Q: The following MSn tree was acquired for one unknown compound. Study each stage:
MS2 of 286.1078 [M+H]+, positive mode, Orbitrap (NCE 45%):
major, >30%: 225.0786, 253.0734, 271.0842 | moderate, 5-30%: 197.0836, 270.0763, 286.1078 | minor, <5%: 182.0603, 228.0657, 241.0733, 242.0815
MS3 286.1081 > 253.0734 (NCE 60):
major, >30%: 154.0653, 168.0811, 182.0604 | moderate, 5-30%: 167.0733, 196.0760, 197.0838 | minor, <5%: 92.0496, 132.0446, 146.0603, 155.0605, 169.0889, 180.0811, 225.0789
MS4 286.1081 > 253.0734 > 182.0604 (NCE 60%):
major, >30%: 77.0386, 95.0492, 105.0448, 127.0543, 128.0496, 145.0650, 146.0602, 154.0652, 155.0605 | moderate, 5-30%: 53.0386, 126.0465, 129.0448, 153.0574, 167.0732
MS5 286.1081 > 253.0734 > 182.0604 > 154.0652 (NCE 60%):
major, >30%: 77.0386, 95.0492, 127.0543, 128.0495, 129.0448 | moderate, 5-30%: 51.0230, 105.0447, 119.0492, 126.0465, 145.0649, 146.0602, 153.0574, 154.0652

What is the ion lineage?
C16H16NO4+ -(CH5O)-> C15H11NO3+
1. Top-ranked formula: C16H15NO4
2. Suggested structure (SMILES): COc1cc2c(c(OC)c1O)c(=O)c1ccccc1n2C
3. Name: 1,3-dimethoxy-2-hydroxy-10-methyl-9(10h)-acridinone
